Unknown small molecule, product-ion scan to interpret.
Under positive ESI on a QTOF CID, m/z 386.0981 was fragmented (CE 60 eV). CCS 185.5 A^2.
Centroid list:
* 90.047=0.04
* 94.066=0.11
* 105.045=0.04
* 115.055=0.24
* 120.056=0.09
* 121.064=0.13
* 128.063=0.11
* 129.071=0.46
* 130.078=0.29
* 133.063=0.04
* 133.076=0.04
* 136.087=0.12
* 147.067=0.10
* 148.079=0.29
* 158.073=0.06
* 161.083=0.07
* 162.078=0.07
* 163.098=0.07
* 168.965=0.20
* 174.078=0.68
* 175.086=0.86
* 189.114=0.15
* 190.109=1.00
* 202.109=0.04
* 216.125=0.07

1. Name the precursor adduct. [M+H]+
2. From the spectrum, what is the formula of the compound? C18H20BrN5
3. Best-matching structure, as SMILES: CC(C)c1cc(N2CC(Cc3ccccc3Br)C2)n2ncnc2n1
